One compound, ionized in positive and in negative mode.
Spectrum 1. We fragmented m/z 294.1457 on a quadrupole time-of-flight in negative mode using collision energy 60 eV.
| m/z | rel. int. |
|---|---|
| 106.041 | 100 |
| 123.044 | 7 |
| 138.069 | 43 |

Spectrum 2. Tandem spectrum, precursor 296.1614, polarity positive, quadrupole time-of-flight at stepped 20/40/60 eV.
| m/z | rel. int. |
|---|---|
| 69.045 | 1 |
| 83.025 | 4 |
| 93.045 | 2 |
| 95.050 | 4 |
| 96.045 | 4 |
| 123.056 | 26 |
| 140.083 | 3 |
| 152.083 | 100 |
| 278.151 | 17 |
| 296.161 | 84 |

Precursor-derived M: 295.1530 from 294.1457 as [M-H]-, 295.1541 from 296.1614 as [M+H]+.
Top-ranked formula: C14H21N3O4. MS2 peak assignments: from the [M-H]- precursor, 138.069 C6H8N3O-, 123.044 C7H7O2-, 106.041 C5H4N3-. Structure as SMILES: COc1cc(C)nc(NCC(C(=O)O)C2CCOCC2)n1.
